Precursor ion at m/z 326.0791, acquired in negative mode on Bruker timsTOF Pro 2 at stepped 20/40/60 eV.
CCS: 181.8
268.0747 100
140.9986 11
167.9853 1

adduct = [M-H]-
neutral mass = 327.0874
formula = C15H18ClNO5
fragments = 268.0747 C13H15ClNO3-
rdbe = 7
smiles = CC1CC(C(=O)Nc2ccc(OCC(=O)O)c(Cl)c2)CCO1
